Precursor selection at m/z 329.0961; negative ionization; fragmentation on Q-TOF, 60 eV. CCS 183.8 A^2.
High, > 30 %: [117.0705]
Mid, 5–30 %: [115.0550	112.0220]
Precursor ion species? [M-H]-
What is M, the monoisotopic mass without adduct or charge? 330.1038
Candidate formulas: C12H19ClN6OS (+1.3 ppm), C17H18N2O3S (-1.3 ppm), C20H14N2O3 (+8.9 ppm), C12H24ClFN2OS2 (+9.4 ppm), C11H24FN2O2PS2 (+10.0 ppm); 75 CHNOPSFCl formulas within 10 ppm
Deduce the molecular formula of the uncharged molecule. C17H18N2O3S
Name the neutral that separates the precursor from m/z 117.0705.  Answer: C8H8N2O3S
Propose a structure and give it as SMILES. Cc1nc(C(=O)N2CC(C(=O)O)C(c3ccccc3)C2)c(C)s1
